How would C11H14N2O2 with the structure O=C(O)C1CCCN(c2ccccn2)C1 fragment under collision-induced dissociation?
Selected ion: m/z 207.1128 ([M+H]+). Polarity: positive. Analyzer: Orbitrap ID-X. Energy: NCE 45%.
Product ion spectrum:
53.0386(3) [C4H5+],67.0542(9) [C5H7+],94.0652(6) [C6H8N+],95.0604(3) [C5H7N2+],96.0445(21) [C5H6NO+],107.0605(32) [C6H7N2+],119.0606(4) [C7H7N2+],121.0761(27) [C7H9N2+],133.0762(41) [C8H9N2+],161.1075(100) [C10H13N2+],171.0921(8) [C11H11N2+],189.1026(17) [C11H13N2O+]
